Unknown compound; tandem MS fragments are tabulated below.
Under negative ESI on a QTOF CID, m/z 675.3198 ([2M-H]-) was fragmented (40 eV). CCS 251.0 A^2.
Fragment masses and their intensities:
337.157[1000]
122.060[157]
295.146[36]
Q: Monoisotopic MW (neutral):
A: 338.1630
Q: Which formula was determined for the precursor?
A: C40H43N4O6-
Q: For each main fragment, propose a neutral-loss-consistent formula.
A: 337.157 C20H21N2O3-, 295.146 C18H19N2O2-, 122.060 C7H8NO-
Q: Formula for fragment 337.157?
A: C20H21N2O3-
Q: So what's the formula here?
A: C20H22N2O3
Q: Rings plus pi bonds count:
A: 11
Q: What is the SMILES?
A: CC(=O)N1CC(CCC(=O)Nc2cc(C)ccc2O)c2ccccc21
